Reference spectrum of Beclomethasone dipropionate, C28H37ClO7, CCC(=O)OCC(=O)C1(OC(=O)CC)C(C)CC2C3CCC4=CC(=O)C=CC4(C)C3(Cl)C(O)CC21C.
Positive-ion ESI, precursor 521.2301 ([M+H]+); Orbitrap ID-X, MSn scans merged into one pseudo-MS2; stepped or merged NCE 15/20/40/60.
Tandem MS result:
# intense (> 30 %)
57.0333 [C3H5O+] 115.0386 [C5H7O3+] 279.1743 301.1586 319.1692
# moderate (5–30 %)
147.0802 [C10H11O+] 291.1743 121.0645 [C8H9O+] 503.2199 [C28H36ClO6+] 135.0802 [C9H11O+] 337.1804 [C22H25O3+] 171.0802 [C12H11O+] 306.1850 277.1587 393.2068 [C25H29O4+] 157.0643 [C11H9O+]
